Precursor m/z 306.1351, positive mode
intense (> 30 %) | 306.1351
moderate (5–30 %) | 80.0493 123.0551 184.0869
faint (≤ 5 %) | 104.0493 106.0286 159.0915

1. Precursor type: [M+H]+
2. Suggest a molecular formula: C17H15N5O
3. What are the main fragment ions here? 184.0869 C11H10N3+, 123.0551 C6H7N2O+, 80.0493 C5H6N+
4. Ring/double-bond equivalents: 13
5. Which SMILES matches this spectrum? Cc1cn(-c2ccccc2)nc1C=NNC(=O)c1ccncc1
6. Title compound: N'-[(4-methyl-1-phenyl-1H-pyrazol-3-yl)methylene]isonicotinohydrazide
7. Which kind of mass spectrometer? Orbitrap ID-X
8. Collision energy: 20% (normalized)
